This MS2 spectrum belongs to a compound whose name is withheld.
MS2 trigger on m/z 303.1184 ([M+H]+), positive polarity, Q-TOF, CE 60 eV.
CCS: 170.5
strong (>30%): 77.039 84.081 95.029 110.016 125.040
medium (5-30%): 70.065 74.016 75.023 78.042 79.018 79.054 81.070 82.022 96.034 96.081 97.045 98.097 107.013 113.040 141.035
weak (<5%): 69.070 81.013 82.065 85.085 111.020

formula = C13H19FN2O3S
smiles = COc1ccc(S(=O)(=O)NCC2CCCCN2)cc1F
name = 3-fluoro-4-methoxy-N-[(piperidin-2-yl)methyl]benzene-1-sulfonamide
